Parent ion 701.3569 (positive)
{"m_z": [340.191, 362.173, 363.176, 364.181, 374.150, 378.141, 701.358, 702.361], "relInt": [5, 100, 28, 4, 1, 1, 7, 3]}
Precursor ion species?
[2M+Na]+
What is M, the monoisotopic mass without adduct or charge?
339.1834
Candidate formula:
C21H25NO3
Key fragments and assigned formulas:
362.173 C21H25NNaO3+
double_bond_equivalents:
10
MS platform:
Bruker timsTOF Pro 2
Collision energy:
20 eV
Collision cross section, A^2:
269.9
